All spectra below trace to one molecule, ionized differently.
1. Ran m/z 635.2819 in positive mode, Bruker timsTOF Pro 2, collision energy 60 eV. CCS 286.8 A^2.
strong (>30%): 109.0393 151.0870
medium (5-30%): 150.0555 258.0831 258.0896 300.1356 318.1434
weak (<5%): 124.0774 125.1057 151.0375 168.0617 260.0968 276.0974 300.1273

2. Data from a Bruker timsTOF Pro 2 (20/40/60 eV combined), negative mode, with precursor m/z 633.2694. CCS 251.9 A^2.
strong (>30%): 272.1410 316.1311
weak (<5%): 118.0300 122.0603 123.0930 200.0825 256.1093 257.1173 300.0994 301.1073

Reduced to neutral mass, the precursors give 317.1373 from 635.2819 as [2M+H]+, 317.1383 from 633.2694 as [2M-H]-.
1. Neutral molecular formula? C16H19N3O4
2. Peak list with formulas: from the [2M+H]+ precursor, 318.1434 C16H20N3O4+, 300.1356 C16H18N3O3+, 151.0870 C8H11N2O+, 150.0555 C8H8NO2+, 109.0393 C5H5N2O+
3. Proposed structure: COc1cc(NC(=O)c2cn(C(C)C)nc2C)ccc1C(=O)O
